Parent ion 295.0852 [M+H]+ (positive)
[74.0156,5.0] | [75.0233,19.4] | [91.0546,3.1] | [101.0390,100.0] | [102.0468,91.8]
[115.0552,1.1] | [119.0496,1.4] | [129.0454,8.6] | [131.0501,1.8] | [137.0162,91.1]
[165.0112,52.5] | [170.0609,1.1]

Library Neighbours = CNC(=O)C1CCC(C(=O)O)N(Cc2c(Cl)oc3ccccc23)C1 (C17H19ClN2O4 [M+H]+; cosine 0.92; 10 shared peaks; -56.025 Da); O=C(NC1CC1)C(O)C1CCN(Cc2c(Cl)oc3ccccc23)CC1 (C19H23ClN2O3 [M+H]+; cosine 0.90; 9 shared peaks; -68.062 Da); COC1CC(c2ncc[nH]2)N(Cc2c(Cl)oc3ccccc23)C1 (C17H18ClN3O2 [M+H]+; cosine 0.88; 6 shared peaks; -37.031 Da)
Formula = C14H15ClN2O3
Smiles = NC(=O)C1CC(O)CN1Cc1c(Cl)oc2ccccc12
Instrument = Bruker timsTOF Pro 2
Collision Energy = 60 eV
Ccs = 161.9
